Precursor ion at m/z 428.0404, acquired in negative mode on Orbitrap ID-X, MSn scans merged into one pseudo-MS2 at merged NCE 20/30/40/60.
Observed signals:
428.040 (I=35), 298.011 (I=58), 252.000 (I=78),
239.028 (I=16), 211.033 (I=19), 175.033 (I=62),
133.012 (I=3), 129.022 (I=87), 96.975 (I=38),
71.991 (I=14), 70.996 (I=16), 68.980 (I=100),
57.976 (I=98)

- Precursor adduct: [M-H]-
- Which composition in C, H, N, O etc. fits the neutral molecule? C19H16ClN5OS2
- Label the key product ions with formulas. 298.011 C14H8N3OS2-, 252.000 C10H7ClN3OS-, 175.033 C9H7N2S-, 129.022 C5H6ClN2-, 68.980 C3HS-
- Structure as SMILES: Cc1nn(-c2nc(CC(=O)Nc3nc(-c4ccccc4)cs3)cs2)c(C)c1Cl
- Name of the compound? 2-[2-(4-chloro-3,5-dimethyl-1H-pyrazol-1-yl)-1,3-thiazol-4-yl]-N-(4-phenyl-1,3-thiazol-2-yl)acetamide
